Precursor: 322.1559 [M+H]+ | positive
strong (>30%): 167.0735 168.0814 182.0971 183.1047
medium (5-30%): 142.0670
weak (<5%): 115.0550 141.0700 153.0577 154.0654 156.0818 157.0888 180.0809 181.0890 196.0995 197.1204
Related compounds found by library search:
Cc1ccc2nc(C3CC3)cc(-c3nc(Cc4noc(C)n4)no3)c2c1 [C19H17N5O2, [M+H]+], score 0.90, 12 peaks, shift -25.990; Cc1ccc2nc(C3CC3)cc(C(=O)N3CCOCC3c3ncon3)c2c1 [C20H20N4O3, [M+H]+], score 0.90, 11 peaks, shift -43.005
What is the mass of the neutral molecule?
321.1477
Formulas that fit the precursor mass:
C10H21FN7O2P (+2.4 ppm), C19H19N3O2 (+2.8 ppm), C9H20FN9OS (-2.9 ppm), C10H22F3N3O5 (-7.9 ppm), C16H20F5N (-9.2 ppm); 34 CHNOPSFCl formulas within 10 ppm
Give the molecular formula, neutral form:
C19H19N3O2
Structure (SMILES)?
Cc1ccc2nc(C3CC3)cc(C(=O)N3CC(O)(CC#N)C3)c2c1
Instrument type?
Bruker timsTOF Pro 2
Energy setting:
60 eV
CCS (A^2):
178.8
